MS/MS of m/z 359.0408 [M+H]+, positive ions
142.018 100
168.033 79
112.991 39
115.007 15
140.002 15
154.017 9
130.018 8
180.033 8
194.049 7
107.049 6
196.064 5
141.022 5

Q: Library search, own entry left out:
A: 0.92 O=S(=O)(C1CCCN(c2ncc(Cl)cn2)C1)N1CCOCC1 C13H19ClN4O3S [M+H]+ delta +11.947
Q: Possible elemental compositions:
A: C16H14ClF2O3P (-0.5 ppm), C13H7ClN8O3 (+1.6 ppm), C13H15ClN4O2S2 (+2.9 ppm), C11H3FN10O4 (+3.5 ppm), C13H18ClF2O3PS (-10.0 ppm); 166 CHNOPSFCl formulas within 10 ppm
Q: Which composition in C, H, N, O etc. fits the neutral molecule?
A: C13H15ClN4O2S2
Q: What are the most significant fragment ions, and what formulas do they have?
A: 194.049 C9H9ClN3+; 180.033 C8H7ClN3+; 168.033 C7H7ClN3+; 154.017 C6H5ClN3+; 142.018 C5H5ClN3+; 140.002 C5H3ClN3+; 130.018 C4H5ClN3+; 112.991 C4H2ClN2+
Q: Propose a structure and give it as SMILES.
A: O=S(=O)(NC1CCN(c2ncc(Cl)cn2)CC1)c1cccs1
Q: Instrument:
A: Bruker timsTOF Pro 2
Q: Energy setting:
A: 60 eV
Q: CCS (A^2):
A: 171.4
